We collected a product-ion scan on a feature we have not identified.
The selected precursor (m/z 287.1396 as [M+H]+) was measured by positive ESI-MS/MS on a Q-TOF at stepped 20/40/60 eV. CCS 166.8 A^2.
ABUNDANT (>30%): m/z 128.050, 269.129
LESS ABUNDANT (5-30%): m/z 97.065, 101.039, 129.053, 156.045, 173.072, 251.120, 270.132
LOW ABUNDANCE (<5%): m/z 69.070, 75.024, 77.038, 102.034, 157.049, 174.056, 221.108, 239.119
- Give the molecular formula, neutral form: C16H18N2O3
- Substructures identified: amide; alcohol; benzene ring; pyridine
- In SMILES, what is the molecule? O=C(NCC1(O)CCOCC1)c1nccc2ccccc12
